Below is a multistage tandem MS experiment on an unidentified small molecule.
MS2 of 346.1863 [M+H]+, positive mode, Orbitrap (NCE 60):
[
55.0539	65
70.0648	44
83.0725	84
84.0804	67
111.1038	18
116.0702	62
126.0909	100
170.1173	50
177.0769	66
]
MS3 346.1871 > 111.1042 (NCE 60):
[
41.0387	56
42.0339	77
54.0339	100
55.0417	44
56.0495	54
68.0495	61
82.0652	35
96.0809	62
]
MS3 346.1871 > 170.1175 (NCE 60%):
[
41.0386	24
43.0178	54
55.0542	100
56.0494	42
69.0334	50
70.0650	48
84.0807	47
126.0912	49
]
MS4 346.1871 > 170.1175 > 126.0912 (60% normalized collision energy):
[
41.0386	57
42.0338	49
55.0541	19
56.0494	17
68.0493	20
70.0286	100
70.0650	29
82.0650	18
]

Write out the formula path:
C17H24N5O3+ -(C10H11N4O3)-> C7H13N+
C17H24N5O3+ -(C8H8N4O)-> C9H16NO2+ -(C2H4O)-> C7H12NO+
Formula	C17H23N5O3
Smiles	Cn1cc(-c2cnc(OC3CCN(C4COCC4O)CC3)nc2)cn1
